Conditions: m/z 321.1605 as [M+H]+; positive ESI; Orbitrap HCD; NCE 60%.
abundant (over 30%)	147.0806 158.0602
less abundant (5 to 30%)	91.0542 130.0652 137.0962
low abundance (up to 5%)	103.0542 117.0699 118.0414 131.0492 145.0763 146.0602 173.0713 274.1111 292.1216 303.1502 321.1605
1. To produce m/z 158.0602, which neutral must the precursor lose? C10H13NO
2. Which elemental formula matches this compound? C20H20N2O2
3. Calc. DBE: 12
4. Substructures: amide; benzene ring; pyridine; furan
5. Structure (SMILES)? CCCc1ccc(C(=O)NCc2ccc(-c3ccoc3)nc2)cc1
